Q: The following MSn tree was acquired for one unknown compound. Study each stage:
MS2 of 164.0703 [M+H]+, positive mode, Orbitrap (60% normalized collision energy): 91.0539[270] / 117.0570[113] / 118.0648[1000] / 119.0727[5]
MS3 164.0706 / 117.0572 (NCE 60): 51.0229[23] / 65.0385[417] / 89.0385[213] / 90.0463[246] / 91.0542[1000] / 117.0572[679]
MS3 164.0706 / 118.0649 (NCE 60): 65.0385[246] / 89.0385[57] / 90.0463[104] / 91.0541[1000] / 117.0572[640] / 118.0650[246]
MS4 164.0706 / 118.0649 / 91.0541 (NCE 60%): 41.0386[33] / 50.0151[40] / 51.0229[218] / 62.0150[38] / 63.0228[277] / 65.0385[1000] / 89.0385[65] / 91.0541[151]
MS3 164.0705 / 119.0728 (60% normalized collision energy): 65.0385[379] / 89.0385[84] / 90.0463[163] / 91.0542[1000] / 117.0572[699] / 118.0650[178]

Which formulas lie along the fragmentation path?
C9H10NO2+, minus CH3O2 gives C8H7N+
C9H10NO2+, minus CH2O2 gives C8H8N+, minus CHN gives C7H7+
C9H10NO2+, minus CHO2 gives C8H9N+
1. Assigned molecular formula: C9H9NO2
2. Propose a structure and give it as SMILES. O=C(O)C1Cc2ccncc2C1
